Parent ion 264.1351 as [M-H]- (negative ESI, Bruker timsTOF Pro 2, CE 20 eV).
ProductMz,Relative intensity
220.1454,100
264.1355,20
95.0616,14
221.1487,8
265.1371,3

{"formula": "C13H19N3O3", "rdbe": "6", "groups": "carboxylic acid, amide, piperidine, pyrazole", "smiles": "c1(C)cc(C(=O)N2CCCCC2CC(=O)O)nn1C"}
